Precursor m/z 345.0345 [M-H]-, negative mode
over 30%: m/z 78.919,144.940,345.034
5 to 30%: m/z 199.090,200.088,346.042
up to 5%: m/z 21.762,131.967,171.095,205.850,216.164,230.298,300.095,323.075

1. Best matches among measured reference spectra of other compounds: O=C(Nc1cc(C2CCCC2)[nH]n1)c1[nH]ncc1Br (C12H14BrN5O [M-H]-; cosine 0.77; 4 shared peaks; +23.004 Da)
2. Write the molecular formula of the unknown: C15H15BrN4O
3. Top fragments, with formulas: 144.940 C3H2BrN2-, 78.919 Br-
4. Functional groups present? amide, benzene ring, indole, pyrazole, aryl bromide
5. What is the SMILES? c1(CCNC(=O)c2[nH]ncc2Br)c[nH]c2cc(C)ccc12
6. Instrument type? Bruker timsTOF Pro 2
7. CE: 20/40/60 eV combined
8. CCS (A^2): 182.4
